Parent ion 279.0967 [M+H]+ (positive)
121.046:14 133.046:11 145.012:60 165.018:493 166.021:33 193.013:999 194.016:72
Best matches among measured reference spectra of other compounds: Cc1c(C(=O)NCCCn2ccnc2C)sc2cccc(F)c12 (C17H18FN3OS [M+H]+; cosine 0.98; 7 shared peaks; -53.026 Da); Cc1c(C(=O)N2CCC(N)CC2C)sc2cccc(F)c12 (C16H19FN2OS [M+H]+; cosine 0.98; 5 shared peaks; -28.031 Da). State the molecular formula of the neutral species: C14H15FN2OS. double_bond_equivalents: 8. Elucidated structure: Cc1c(C(=O)N2CCC(N)C2)sc2cccc(F)c12. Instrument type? Bruker timsTOF Pro 2. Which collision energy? 40 eV. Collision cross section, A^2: 160.2.
